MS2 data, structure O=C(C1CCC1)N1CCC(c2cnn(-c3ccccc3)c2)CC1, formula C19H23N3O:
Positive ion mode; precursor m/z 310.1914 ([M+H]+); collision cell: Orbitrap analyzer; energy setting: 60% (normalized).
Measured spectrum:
Large [>30%] at m/z 55.054 [C4H7+], 56.049 [C3H6N+], 84.081 [C5H10N+].
Medium [5-30%] at m/z 55.018 [C3H3O+], 58.065 [C3H8N+], 145.076 [C9H9N2+], 171.092 [C11H11N2+], 228.150 [C14H18N3+].
Small [<5%] at m/z 42.034 [C2H4N+], 67.054 [C5H7+], 82.065 [C5H8N+], 138.091 [C8H12NO+].
